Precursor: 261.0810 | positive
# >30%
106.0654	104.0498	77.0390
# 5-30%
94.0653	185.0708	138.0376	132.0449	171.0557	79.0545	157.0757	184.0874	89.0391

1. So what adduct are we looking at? [M+H]+
2. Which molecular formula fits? C12H12N4OS
3. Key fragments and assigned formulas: 138.0376 C7H8NS+, 132.0449 C8H6NO+, 106.0654 C7H8N+, 104.0498 C7H6N+, 89.0391 C7H5+, 77.0390 C6H5+
4. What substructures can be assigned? urea, benzene ring, pyrimidine
5. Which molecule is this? [2-methyl-4-(pyrimidin-2-ylsulfanyl)phenyl]urea
6. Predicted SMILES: Cc1cc(Sc2ncccn2)ccc1NC(N)=O
7. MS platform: Bruker timsTOF Pro 2
8. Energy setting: 60 eV
9. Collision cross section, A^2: 157.2
